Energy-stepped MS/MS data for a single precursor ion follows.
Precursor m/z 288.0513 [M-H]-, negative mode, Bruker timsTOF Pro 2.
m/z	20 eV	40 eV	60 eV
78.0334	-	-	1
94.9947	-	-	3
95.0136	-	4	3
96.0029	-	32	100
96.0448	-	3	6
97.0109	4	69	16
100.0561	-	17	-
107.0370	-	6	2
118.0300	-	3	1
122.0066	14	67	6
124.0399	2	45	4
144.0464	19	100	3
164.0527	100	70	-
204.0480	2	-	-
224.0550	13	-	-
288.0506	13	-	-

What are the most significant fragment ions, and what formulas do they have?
224.0550 C11H11FNOS-, 164.0527 C6H8F2NO2-, 144.0464 C6H7FNO2-, 124.0399 C6H6NO2-, 122.0066 C6H4NS-, 100.0561 C5H7FN-
What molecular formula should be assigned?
C12H13F2NO3S
Tentative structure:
O=C(O)C1CN(C(=O)Cc2cccs2)CC1C(F)F
